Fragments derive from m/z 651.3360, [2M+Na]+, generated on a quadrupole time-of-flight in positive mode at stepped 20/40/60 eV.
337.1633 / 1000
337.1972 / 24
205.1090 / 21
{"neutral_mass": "314.1743", "formula": "C17H22N4O2", "fragments": "337.1633 C17H22N4NaO2+", "smiles": "Cc1cc(NC(=O)NC2CCc3c(O)cccc32)nn1C(C)C"}
